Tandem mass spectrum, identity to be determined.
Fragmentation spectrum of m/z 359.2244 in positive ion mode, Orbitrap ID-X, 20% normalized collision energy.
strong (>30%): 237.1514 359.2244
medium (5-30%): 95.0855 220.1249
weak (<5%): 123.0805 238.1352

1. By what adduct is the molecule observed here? [M+H]+
2. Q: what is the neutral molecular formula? C20H27FN4O
3. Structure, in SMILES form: O=C(NC12CCCC1N(c1cc(F)ncn1)CCC2)C1CC2CCCC21
